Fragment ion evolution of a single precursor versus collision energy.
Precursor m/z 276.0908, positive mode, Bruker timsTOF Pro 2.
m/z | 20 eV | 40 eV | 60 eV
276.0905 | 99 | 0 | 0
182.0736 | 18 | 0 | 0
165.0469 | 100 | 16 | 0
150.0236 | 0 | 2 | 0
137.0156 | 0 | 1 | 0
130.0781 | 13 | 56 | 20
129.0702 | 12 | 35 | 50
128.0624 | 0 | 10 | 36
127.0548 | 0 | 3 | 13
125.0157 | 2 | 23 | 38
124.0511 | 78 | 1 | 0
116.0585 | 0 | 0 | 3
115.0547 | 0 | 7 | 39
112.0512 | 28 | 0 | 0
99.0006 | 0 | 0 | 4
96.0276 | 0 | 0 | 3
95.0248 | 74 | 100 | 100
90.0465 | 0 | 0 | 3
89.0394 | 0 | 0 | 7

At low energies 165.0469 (C10H10Cl+) dominates the spectrum; 95.0248 (C4H3N2O+) does so at high energies.
adduct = [M+H]+
formula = C14H14ClN3O
smiles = O=C(c1cc[nH]n1)N1CCCC1c1ccccc1Cl
name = 3-[2-(2-chlorophenyl)pyrrolidine-1-carbonyl]-1H-pyrazole
